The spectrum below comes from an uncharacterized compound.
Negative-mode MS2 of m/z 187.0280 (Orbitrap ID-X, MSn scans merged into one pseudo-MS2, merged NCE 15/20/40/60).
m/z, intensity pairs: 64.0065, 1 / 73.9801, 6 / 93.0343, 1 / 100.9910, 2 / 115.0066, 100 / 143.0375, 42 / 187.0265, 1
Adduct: [M-H]-
Neutral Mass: 188.0353
Neutral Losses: CO2 (carbon dioxide) to 143.0375
Formula: C7H9ClN2O2
Smiles: CCn1ncc(Cl)c1CC(=O)O
